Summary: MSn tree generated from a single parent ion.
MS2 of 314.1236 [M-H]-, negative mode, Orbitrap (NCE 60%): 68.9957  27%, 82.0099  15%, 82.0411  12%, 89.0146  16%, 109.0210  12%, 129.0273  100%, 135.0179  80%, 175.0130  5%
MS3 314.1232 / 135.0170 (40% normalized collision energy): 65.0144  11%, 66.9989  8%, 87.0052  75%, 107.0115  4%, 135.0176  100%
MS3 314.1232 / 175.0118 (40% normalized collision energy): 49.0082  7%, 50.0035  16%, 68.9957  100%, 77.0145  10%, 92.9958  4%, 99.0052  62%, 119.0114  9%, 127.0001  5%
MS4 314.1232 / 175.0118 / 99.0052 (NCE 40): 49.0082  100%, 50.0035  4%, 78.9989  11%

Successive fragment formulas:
C13H15F3N5O-, minus C9H13N3O gives C4H2F3N2-
Empirical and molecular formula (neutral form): C13H16F3N5O. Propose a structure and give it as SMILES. CCCCn1nccc1NC(=O)Cn1ccc(C(F)(F)F)n1.
